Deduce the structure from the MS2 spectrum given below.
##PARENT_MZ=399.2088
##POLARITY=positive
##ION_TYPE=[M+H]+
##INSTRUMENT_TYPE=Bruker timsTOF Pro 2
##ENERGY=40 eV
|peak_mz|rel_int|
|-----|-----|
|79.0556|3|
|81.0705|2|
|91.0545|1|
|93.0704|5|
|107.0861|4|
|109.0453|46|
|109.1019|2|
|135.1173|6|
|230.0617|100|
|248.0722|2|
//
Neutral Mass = 398.2006
Precursor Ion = C23H28FN2O3+
Fragments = 230.0617 C13H9FNO2+; 135.1173 C10H15+; 109.0453 C7H6F+; 107.0861 C8H11+; 93.0704 C7H9+
Diagnostic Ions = 109.0453 = fluorobenzyl
Formula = C23H27FN2O3
Rdbe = 11
Groups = amide, benzene ring, pyridine, aryl fluoride
Smiles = O=C(NC1CCOC2(CCCCC2)C1)c1cccnc1OCc1ccccc1F
